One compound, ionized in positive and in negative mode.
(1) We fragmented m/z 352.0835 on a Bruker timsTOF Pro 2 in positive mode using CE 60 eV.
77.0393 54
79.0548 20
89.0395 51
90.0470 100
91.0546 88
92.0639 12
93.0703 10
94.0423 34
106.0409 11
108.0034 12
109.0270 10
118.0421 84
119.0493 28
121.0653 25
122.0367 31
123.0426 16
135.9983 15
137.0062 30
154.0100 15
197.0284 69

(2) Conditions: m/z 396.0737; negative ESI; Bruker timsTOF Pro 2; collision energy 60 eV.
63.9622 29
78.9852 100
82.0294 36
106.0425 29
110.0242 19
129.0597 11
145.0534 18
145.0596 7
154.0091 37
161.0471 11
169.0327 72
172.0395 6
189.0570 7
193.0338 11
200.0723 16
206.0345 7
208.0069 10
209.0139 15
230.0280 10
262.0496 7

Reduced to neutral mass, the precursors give 351.0762 from 352.0835 as [M+H]+, 351.0755 from 396.0737 as [M+HCOO]-.
Molecular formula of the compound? C14H16F3NO4S. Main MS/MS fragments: from the [M+HCOO]- precursor, 169.0327 C8H9O2S-; 110.0242 C5H4NO2-; 82.0294 C4H4NO-; 78.9852 CH3O2S-; 63.9622 O2S-. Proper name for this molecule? 1-(3-methanesulfonyl-4-methylbenzoyl)-3-(trifluoromethyl)pyrrolidin-3-ol. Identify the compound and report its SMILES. Cc1ccc(C(=O)N2CCC(O)(C(F)(F)F)C2)cc1S(C)(=O)=O.
